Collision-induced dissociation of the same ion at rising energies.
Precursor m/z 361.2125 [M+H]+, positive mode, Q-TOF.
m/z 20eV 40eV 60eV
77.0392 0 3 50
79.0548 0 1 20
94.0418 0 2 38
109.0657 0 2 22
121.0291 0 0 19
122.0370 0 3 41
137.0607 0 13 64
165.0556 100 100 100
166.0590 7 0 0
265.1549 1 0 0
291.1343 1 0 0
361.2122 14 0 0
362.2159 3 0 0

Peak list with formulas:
165.0556 C9H9O3+, 137.0607 C8H9O2+, 122.0370 C7H6O2+, 121.0291 C7H5O2+, 109.0657 C7H9O+, 94.0418 C6H6O+, 79.0548 C6H7+, 77.0392 C6H5+
Neutral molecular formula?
C20H28N2O4
So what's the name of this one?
2-cyclopropyl-N-[1-(3,4-dimethoxybenzoyl)piperidin-4-yl]propanamide
SMILES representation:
COc1ccc(C(=O)N2CCC(NC(=O)C(C)C3CC3)CC2)cc1OC
